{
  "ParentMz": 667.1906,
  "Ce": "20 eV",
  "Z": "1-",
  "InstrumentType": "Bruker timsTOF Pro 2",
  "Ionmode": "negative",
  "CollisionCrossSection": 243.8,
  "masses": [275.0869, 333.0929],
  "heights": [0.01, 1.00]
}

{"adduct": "[2M-H]-", "formula": "C16H18N2O4S", "precursor_ion": "C32H35N4O8S2-"}
